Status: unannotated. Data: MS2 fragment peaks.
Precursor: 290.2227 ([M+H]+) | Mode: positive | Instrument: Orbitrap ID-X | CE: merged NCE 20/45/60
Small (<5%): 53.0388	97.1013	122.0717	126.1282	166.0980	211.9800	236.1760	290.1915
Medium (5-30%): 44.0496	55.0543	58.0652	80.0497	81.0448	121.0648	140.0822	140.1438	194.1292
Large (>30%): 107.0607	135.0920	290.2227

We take [M+H]+, so the intact neutral weighs 290.2227 - 1.0073 = 289.2154 Da.
The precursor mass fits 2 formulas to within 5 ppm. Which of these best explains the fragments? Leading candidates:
C17H27N3O 0.0 ppm, 99%
C14H28FN3O2 -3.9 ppm, 29%
Note: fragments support C17H27N3O best. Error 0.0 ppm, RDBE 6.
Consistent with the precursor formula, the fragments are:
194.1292 C10H16N3O+, loss of C7H12
140.1438 C9H18N+, loss of C8H10N2O
140.0822 C6H10N3O+, loss of C11H18
135.0920 C8H11N2+, loss of C9H17NO
121.0648 C8H9O+, loss of C9H19N3
107.0607 C6H7N2+, loss of C11H21NO
81.0448 C4H5N2+, loss of C13H23NO
58.0652 C3H8N+, loss of C14H20N2O
55.0543 C4H7+, loss of C13H21N3O
Compound: CN(CC1CCCCC1)C(=O)Cn1cc(C2CCC2)cn1; Formula: C17H27N3O
